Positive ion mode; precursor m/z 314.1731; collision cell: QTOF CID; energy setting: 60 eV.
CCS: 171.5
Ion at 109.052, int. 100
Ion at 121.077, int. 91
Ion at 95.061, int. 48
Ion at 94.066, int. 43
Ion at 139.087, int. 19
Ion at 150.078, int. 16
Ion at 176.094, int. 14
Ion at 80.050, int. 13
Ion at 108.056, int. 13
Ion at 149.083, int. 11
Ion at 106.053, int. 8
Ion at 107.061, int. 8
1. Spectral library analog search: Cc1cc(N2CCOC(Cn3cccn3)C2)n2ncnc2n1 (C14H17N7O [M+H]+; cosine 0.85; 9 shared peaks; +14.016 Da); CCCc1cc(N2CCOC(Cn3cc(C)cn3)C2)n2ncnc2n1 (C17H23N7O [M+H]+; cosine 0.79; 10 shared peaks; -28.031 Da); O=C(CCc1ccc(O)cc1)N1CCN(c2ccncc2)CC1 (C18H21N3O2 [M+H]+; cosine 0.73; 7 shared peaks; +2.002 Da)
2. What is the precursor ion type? [M+H]+
3. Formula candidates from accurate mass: C15H19N7O (+2.3 ppm), C9H21F2N7O3 (-5.0 ppm), C12H23N7OS (-8.5 ppm); 30 CHNOPSFCl formulas within 10 ppm
4. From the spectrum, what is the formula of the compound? C15H19N7O
5. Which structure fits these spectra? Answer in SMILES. Cc1cnn(CC2CN(c3cc(C)nc4ncnn34)CCO2)c1
